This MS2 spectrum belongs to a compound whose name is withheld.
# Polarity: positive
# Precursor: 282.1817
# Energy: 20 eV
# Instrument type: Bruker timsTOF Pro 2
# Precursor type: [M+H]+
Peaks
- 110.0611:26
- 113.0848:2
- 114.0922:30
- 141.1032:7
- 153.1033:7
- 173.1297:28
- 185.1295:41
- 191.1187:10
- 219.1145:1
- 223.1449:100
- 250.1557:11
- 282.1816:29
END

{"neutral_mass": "281.1739", "precursor_ion": "C14H24N3O3+", "fragments": "223.1449 C12H19N2O2+; 185.1295 C9H17N2O2+; 173.1297 C8H17N2O2+; 114.0922 C6H12NO+; 110.0611 C6H8NO+", "formula": "C14H23N3O3", "rdbe": "5", "groups": "amide, methoxy, tertiary amine, pyrrolidine", "name": "1-[(4,5-dimethyl-1,3-oxazol-2-yl)methyl]-2-(methoxymethyl)-N-methylpyrrolidine-2-carboxamide", "smiles": "CNC(=O)C1(COC)CCCN1Cc1nc(C)c(C)o1"}
